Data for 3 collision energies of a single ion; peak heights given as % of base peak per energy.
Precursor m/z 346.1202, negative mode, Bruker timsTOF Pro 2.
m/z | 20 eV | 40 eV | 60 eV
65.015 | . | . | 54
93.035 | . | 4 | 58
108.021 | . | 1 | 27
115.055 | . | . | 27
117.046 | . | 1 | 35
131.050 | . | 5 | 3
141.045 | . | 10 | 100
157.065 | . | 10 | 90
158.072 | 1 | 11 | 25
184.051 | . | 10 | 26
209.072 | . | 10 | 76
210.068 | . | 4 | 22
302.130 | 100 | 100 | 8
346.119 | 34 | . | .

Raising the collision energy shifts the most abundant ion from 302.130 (C19H16N3O-) to 141.045 (C9H5N2-).
- What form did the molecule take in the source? [M-H]-
- Formula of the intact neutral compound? C20H17N3O3
- Compound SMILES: CC1(C(=O)Nc2ccnn2-c2ccccc2)Cc2ccccc2C(=O)O1
- What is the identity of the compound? 3-methyl-1-oxo-N-(1-phenyl-1H-pyrazol-5-yl)-3,4-dihydro-1H-2-benzopyran-3-carboxamide
